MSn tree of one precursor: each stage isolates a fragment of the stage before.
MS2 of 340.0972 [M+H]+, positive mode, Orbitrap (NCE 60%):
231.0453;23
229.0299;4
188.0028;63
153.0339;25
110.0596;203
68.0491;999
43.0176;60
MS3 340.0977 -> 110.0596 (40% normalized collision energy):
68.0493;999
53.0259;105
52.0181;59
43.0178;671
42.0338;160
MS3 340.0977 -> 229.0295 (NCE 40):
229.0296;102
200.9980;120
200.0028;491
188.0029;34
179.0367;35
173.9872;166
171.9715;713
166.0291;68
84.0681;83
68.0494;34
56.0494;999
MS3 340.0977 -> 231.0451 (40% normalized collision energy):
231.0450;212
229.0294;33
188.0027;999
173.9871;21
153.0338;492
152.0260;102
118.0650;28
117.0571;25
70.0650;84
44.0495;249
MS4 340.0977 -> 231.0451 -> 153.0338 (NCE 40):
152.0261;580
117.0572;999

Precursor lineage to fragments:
C16H20Cl2N3O+ -(C10H12Cl2N2)-> C6H8NO+
C16H20Cl2N3O+ -(C6H9NO)-> C10H11Cl2N2+
C16H20Cl2N3O+ -(C6H7NO)-> C10H13Cl2N2+ -(C2H5ClN)-> C8H8ClN+
formula	C16H19Cl2N3O
smiles	Cc1noc(C)c1CN1CCN(c2cccc(Cl)c2Cl)CC1
